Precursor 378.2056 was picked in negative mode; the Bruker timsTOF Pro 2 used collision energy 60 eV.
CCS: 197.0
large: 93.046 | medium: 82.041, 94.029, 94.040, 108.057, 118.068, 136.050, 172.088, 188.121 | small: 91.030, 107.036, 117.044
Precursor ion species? [M-H]-. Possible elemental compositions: C17H26FN7O2 (-0.9 ppm), C20H25N7O (+2.2 ppm), C17H35ClN3O2P (-7.0 ppm); 42 CHNOPSFCl formulas within 10 ppm. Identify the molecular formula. C20H25N7O. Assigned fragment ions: 172.088 C10H10N3-; 118.068 C8H8N-; 108.057 C5H6N3-; 93.046 C5H5N2-; 82.041 C3H4N3-. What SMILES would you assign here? CC1(C)Cc2c(cnn2-c2ccccn2)CN(C(=O)CCCc2c[nH]nn2)C1.
